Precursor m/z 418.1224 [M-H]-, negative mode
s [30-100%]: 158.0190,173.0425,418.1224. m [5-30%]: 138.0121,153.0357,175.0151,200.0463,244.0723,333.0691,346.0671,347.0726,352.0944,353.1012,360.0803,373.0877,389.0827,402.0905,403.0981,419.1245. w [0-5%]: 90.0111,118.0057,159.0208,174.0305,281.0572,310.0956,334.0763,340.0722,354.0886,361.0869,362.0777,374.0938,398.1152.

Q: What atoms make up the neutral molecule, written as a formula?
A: C20H19F2N3O5
Q: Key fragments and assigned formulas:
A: 360.0803 C17H12F2N3O4-; 352.0944 C18H14N3O5-; 173.0425 C8H7F2O2-
Q: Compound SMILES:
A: COc1cc(C(=O)Nc2ccc3oc(N4CCOCC4)nc3c2)ccc1OC(F)F
Q: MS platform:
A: Bruker timsTOF Pro 2
Q: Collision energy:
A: 40 eV
Q: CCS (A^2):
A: 209.5
